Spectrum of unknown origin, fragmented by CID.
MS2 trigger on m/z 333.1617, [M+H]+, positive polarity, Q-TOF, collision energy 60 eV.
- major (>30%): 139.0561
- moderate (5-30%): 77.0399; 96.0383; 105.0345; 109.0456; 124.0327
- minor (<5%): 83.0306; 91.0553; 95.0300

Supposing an [M+H]+ ion, M works out to 333.1617 - 1.0073 = 332.1544 Da.
Taking C18H21FN2O3 from the 54 candidates at 10 ppm (+2.4 ppm error, RDBE 9).
Going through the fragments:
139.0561 C8H8FO+, loss of C10H14N2O2
124.0327 C7H5FO+, loss of C11H17N2O2
109.0456 C7H6F+, loss of C11H16N2O3; fluorobenzyl
96.0383 C6H5F+, loss of C12H17N2O3
Annotation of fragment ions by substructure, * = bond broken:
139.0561 *Cc1ccc(OC)c(F)c1
124.0327 *c1ccc(OC)c(F)c1
109.0456 *Cc1ccc(*)c(F)c1
96.0383 *c1ccc(*)c(F)c1
Which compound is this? 1-[(3-fluoro-4-methoxyphenyl)methyl]-4-(3-methylfuran-2-carbonyl)piperazine, C18H21FN2O3, SMILES c1coc(C(=O)N2CCN(Cc3ccc(OC)c(F)c3)CC2)c1C.
